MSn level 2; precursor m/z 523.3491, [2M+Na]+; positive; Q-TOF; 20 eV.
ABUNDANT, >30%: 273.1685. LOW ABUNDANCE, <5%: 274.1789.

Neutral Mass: 250.1794
Formula: C13H22N4O
Fragments: 273.1685 C13H22N4NaO+
Rdbe: 5
